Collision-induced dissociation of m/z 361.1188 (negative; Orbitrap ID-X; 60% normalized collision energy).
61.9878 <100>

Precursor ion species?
[M+Cl]-
Give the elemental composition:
C16H18N6O2
rdbe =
11
